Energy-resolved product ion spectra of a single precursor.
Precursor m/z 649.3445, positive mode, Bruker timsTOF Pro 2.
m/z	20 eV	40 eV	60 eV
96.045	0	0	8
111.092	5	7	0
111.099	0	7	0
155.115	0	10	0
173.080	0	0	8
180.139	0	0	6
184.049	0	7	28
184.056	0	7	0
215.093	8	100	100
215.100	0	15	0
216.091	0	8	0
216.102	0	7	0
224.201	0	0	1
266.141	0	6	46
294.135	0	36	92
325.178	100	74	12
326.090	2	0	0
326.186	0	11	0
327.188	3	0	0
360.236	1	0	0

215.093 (C11H11N4O+) becomes the base peak at high energy, while 325.178 (C17H21N6O+) holds that role at low energy.
Adduct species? [2M+H]+. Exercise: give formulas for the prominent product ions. 325.178 C17H21N6O+; 294.135 C16H16N5O+; 266.141 C15H16N5+; 215.093 C11H11N4O+; 184.049 C10H6N3O+. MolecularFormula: C17H20N6O. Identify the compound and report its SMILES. C1(Nc2ccc(C#N)cn2)CC(=O)N(C)C1c1c(C)nn(C)c1C. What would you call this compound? 6-{[(2S,3R)-1-methyl-5-oxo-2-(1,3,5-trimethyl-1H-pyrazol-4-yl)pyrrolidin-3-yl]amino}pyridine-3-carbonitrile.
